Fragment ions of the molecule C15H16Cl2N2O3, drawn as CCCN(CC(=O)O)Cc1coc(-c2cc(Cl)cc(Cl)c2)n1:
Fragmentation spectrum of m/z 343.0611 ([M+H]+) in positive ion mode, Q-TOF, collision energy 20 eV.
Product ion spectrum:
>30%	225.983 [C10H6Cl2NO+],297.056 [C14H15Cl2N2O+],343.062 [C15H17Cl2N2O3+]
5-30%	170.977,197.988 [C9H6Cl2N+]
Collision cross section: 181.7
